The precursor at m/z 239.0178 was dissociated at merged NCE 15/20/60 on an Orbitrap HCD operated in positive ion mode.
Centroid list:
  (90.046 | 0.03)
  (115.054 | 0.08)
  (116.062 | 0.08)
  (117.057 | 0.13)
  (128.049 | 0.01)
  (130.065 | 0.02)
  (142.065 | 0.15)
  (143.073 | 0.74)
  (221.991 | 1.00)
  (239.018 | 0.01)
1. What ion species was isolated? [M+H]+
2. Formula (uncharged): C10H11BrN2
3. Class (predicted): Organoheterocyclic compounds > Indoles and derivatives
4. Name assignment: 2-(6-bromo-1H-indol-3-yl)ethanamine
5. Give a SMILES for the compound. NCCc1c[nH]c2cc(Br)ccc12
6. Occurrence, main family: Didemnidae
